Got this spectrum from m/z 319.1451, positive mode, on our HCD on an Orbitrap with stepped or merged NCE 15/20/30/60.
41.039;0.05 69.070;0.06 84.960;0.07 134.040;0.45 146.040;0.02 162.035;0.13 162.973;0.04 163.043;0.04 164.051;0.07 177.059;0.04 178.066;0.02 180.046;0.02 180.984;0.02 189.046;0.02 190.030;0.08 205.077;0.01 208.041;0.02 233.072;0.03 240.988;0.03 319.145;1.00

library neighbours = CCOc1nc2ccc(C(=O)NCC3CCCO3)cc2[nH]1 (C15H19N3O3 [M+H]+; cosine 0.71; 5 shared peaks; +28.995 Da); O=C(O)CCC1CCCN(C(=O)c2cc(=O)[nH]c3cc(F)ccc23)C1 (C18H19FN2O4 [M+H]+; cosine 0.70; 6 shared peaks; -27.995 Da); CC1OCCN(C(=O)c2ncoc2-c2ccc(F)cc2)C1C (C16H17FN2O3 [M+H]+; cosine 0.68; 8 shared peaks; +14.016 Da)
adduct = [M+H]+
candidate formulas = C17H19FN2O3 (-0.5 ppm), C18H23O3P (-2.1 ppm), C10H25ClFN4O2P (-3.0 ppm), C12H23ClN6S (-4.8 ppm); 22 CHNOPSFCl formulas within 5 ppm
formula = C17H19FN2O3
fragments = 190.030 C10H5FNO2+; 164.051 C9H7FNO+; 163.043 C9H6FNO+; 162.035 C9H5FNO+; 134.040 C8H5FN+; 69.070 C5H9+; 41.039 C3H5+
smiles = C1CN(C(=O)c2cc(=O)[nH]c3ccc(F)cc23)C(C)(CC)CO1
